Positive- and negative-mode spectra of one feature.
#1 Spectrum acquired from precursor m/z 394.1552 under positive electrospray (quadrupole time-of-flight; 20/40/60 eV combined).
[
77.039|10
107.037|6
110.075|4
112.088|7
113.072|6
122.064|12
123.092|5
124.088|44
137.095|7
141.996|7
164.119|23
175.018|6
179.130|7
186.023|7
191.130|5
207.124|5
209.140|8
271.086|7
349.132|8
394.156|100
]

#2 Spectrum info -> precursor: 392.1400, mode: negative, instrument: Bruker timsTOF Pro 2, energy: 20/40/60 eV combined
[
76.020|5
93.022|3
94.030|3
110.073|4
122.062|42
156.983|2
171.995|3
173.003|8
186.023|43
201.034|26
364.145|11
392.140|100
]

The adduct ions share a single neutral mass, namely 393.1479 from 394.1552 as [M+H]+, 393.1473 from 392.1400 as [M-H]-.
1. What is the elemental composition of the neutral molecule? C17H23N5O4S
2. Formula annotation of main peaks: from the [M-H]- precursor, 364.145 C16H22N5O3S-; 201.034 C7H9N2O3S-; 186.023 C7H8NO3S-; 173.003 C5H5N2O3S-; 122.062 C7H8NO-
3. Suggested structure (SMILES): CCOc1ccc(S(=O)(=O)NC2CCCN(c3cc(C)nn3C)C2=O)cn1
